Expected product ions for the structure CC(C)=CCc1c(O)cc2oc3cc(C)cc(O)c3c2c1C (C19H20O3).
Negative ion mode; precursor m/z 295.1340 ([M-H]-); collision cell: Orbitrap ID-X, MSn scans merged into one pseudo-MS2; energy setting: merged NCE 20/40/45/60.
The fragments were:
197.0602 23; 211.0757 23; 225.0549 74; 239.0703 100; 240.0782 20; 251.0701 29; 252.0779 19; 295.1321 58
